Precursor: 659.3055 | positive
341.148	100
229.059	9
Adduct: [2M+Na]+
Neutral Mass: 318.1580
Formula: C17H22N2O4
Name: 2-methoxycyclohexyl 3-(2-oxoimidazolidin-1-yl)benzoate
Smiles: COC1CCCCC1OC(=O)c1cccc(N2CCNC2=O)c1
Instrument: Bruker timsTOF Pro 2
Collision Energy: 40 eV
Ccs: 241.6
